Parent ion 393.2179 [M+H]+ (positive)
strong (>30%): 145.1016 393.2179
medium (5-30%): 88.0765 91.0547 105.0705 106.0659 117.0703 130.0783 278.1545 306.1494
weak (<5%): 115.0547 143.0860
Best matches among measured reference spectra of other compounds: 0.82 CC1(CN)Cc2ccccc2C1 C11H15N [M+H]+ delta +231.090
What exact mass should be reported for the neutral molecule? 392.2100
Which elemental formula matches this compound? C24H28N2O3
Precursor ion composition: C24H29N2O3+
Which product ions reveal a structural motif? 91.0547 = benzyl/tropylium
functional_groups: amide; benzene ring; morpholine
What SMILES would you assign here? CC1(C(=O)Nc2ccc(CC(=O)N3CCOCC3)cc2)CCCc2ccccc21
Which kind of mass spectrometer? Bruker timsTOF Pro 2
Energy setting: 20/40/60 eV combined
CCS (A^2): 209.6
